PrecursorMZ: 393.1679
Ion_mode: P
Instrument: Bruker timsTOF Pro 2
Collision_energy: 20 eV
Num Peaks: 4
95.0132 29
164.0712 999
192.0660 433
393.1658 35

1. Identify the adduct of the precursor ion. [M+H]+
2. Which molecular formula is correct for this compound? C20H20N6O3
3. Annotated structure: O=C(Nc1cccc(-c2nnnn2C2CC2)c1)C1CCCN1C(=O)c1ccco1
4. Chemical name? (2S)-N-[3-(1-cyclopropyl-1H-1,2,3,4-tetrazol-5-yl)phenyl]-1-(furan-2-carbonyl)pyrrolidine-2-carboxamide
